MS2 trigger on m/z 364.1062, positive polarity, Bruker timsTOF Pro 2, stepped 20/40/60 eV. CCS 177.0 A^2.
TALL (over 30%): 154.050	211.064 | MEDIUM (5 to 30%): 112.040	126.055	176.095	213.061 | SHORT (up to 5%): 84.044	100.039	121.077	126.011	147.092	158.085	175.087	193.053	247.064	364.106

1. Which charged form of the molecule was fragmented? [M+H]+
2. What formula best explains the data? C17H18ClN3O4
3. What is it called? N-[2-chloro-5-(2-oxopyrrolidin-1-yl)phenyl]-3-(2,5-dioxopyrrolidin-1-yl)propanamide
4. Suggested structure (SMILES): O=C(CCN1C(=O)CCC1=O)Nc1cc(N2CCCC2=O)ccc1Cl
